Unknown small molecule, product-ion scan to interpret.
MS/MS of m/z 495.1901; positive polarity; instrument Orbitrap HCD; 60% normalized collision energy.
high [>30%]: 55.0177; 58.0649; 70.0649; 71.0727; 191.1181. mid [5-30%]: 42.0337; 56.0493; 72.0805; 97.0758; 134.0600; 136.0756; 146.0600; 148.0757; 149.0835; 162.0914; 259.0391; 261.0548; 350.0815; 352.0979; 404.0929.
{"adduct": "[M+H]+", "formula": "C25H27ClN6O3", "class": "Organoheterocyclic compounds > Diazinanes > Piperazines", "smiles": "C=CC(=O)Nc1cccc(Oc2nc(Nc3ccc(N4CCN(C)CC4)cc3OC)ncc2Cl)c1"}
